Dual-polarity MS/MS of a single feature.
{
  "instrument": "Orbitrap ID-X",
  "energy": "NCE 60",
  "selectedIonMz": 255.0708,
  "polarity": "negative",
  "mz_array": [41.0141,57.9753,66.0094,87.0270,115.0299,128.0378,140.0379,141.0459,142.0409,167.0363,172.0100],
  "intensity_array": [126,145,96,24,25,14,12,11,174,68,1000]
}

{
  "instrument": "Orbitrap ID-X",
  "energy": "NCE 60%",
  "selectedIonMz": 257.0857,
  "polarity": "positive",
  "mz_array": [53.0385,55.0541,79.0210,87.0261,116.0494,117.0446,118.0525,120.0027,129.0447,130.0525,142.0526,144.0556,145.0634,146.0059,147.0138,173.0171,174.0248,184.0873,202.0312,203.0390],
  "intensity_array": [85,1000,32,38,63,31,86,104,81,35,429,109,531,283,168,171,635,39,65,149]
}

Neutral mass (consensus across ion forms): 256.0781 from 255.0708 as [M-H]-, 256.0784 from 257.0857 as [M+H]+
Formula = C13H12N4S
Fragments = from the [M+H]+ precursor, 203.0390 C9H7N4S+, 202.0312 C9H6N4S+, 87.0261 C4H7S+, 55.0541 C4H7+, 53.0385 C4H5+
Class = Indoles
Smiles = C=C(C)CSc1nnc2c(n1)[nH]c1ccccc12
Name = Rbin-1
